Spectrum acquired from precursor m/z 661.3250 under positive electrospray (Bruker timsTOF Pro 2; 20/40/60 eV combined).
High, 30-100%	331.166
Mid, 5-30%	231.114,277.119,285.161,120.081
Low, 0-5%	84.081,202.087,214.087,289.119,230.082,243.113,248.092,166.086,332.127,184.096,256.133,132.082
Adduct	[2M+H]+
Neutral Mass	330.1580
Formula	C18H22N2O4
Name	2-{[1-(cyclopropylmethyl)-5-oxopyrrolidin-3-yl]formamido}-3-phenylpropanoic acid
Smiles	O=C(NC(Cc1ccccc1)C(=O)O)C1CC(=O)N(CC2CC2)C1
